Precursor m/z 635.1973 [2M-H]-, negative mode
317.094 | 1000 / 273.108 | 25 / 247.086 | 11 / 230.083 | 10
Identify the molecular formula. C16H15FN2O4
Putative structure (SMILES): Cc1nc2cc(F)ccc2cc1C(=O)N1CCOC(C(=O)O)C1
Which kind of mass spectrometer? Bruker timsTOF Pro 2
Which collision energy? 40 eV
CCS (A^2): 233.3
